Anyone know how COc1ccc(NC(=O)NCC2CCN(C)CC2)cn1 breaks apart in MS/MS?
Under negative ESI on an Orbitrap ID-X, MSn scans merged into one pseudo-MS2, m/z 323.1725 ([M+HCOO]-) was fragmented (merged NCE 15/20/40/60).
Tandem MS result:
m/z: 44.998 108.033 123.056 277.167
Relative intensity: 33 100 81 31
label: - [C5H4N2O-] [C6H7N2O-] [C14H21N4O2-]
